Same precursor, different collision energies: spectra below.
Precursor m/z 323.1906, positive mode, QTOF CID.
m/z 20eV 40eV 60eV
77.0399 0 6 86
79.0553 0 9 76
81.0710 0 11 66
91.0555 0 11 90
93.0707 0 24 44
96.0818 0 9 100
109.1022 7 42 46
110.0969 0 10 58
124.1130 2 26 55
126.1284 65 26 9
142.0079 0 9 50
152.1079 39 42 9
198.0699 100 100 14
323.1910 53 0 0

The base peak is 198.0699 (C8H12N3OS+) when the collision energy is low and 96.0818 (C6H10N+) when it is high.
ADDUCT	[M+H]+
FORMULA	C16H26N4OS
SMILES	CC(C)(C)c1nnc(CNC(=O)N2CCCC2C2CCC2)s1
